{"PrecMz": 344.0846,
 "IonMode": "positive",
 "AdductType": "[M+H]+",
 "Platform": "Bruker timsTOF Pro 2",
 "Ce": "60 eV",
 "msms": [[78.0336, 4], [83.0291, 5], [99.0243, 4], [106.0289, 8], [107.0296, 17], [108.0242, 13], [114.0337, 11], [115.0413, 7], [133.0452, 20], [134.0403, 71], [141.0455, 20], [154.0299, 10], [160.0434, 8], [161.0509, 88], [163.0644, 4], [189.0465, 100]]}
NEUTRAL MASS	343.0768
PRECURSOR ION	C17H12F2N3O3+
FRAGMENTS	161.0509 C9H6FN2+, 160.0434 C9H5FN2+, 154.0299 C7H5FNO2+, 108.0242 C6H3FN+, 107.0296 C7H4F+, 106.0289 C6H4NO+
FORMULA	C17H11F2N3O3
RDBE	13
GROUPS	carboxylic acid; amide; benzene ring; pyrazole; aryl fluoride
SMILES	O=C(O)c1ccc(F)c(NC(=O)c2ccc(-n3cccn3)c(F)c2)c1
